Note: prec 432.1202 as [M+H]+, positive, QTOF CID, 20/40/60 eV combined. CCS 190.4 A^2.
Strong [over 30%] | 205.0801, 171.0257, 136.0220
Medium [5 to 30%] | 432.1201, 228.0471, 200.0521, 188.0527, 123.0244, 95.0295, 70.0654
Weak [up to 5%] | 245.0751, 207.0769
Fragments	171.0257 C8H5F2O2+; 136.0220 C7H6NS+; 70.0654 C4H8N+
Diagnostic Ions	70.0654 = pyrrolinium (proline/pyrrolidine immonium)
Formula	C21H19F2N3O3S
Rdbe	13
Smiles	c12ccccc1sc(C1CCCN1C(=O)CNC(=O)c1ccccc1OC(F)F)n2
